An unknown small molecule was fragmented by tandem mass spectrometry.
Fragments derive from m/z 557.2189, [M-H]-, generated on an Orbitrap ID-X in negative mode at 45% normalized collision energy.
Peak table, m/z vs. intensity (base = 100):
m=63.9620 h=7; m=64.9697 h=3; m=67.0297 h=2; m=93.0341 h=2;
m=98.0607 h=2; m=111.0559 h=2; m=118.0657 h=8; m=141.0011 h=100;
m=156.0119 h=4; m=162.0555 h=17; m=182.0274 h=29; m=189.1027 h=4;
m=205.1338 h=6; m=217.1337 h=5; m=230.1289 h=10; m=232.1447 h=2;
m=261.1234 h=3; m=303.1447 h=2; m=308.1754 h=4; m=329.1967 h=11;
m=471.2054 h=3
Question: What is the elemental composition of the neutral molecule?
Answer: C26H34N6O6S
Question: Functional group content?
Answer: carboxylic acid; amide; sulfonamide; guanidine; benzene ring; pyrrolidine
Question: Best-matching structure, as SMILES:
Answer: NC(N)=NCCCCC(=O)Nc1ccc(CC(NC(=O)C2CCCN2S(=O)(=O)c2ccccc2)C(=O)O)cc1
